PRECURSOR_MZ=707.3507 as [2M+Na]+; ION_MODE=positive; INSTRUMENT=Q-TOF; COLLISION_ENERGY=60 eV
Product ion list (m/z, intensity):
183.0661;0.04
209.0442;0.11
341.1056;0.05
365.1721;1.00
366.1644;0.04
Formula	C17H22N6O2
Precursor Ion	C34H44N12NaO4+
Fragments	209.0442 C9H6N4NaO+
Smiles	CNC(=O)C1CCC(NC(=O)Nc2ccc(-n3cccn3)nc2)CC1
Name	N-methyl-4-({[6-(1H-pyrazol-1-yl)pyridin-3-yl]carbamoyl}amino)cyclohexane-1-carboxamide
